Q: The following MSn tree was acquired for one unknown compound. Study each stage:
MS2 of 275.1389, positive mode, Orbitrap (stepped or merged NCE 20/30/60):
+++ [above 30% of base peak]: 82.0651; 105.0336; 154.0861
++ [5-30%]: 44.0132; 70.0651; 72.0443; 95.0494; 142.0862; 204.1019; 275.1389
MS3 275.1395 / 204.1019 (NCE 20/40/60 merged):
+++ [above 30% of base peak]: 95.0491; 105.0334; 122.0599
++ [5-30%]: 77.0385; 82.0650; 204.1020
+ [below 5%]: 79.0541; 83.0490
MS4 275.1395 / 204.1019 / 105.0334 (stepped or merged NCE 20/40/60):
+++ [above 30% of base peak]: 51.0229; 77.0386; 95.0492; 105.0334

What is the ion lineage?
C15H19N2O3+, minus C3H5NO gives C12H14NO2+, minus C5H9NO gives C7H5O+
Anyone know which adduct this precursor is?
[M+H]+
Identify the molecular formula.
C15H18N2O3
Which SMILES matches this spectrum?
c1ccc(C(=O)N2CCC3(CC2)NC(=O)C(C)O3)cc1
